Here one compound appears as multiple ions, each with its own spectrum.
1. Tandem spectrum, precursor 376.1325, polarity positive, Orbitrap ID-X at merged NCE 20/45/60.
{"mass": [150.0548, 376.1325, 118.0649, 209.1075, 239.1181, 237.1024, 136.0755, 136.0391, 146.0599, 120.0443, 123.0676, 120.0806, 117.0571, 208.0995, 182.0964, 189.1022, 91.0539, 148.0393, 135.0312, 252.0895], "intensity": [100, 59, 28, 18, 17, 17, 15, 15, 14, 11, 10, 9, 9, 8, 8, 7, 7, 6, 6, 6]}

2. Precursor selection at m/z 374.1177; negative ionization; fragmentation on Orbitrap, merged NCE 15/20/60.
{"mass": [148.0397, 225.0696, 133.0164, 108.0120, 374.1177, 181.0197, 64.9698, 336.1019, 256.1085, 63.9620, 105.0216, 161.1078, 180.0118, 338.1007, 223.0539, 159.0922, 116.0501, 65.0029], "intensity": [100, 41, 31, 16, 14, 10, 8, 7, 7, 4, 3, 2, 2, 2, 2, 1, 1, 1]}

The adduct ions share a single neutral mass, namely 375.1252 from 376.1325 as [M+H]+; 375.1250 from 374.1177 as [M-H]-.
{"formula": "C18H21N3O4S", "fragments": "from the [M-H]- precursor, 225.0696 C10H13N2O2S-, 181.0197 C8H7NO2S-, 148.0397 C8H6NO2-, 133.0164 C7H3NO2-, 108.0120 C2H6NO2S-", "smiles": "C(=O)(Cc1ccc(OC)cn1)N1CCc2ccc(S(=O)(=O)NCC)cc21", "name": "N-ethyl-1-[2-(5-methoxypyridin-2-yl)acetyl]-2,3-dihydro-1H-indole-6-sulfonamide"}
